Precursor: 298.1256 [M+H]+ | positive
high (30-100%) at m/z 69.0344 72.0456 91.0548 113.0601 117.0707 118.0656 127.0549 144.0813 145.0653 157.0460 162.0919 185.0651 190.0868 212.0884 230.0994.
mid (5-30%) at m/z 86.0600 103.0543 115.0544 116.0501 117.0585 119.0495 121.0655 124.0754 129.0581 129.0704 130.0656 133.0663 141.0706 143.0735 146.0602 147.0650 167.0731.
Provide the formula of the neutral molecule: C15H17F2NO3
Which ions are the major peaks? 230.0994 C11H14F2NO2+, 162.0919 C10H12NO+, 145.0653 C10H9O+, 113.0601 C6H9O2+, 69.0344 C4H5O+
Informative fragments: 91.0548 = benzyl/tropylium
Please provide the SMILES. O=C(C1CC1)N1CCOC(c2cccc(OC(F)F)c2)C1
Instrument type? Bruker timsTOF Pro 2
Energy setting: 40 eV
Collision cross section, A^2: 165.5
